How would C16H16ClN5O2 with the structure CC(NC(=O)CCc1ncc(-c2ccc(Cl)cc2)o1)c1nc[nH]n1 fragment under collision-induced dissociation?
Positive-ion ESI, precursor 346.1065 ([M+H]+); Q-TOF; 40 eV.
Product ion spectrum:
192.022 100 C10H7ClNO+
137.016 55
234.032 21 C12H9ClNO2+
96.056 8 C4H6N3+
206.038 7 C11H9ClNO+
151.032 5
233.048 5 C12H10ClN2O+
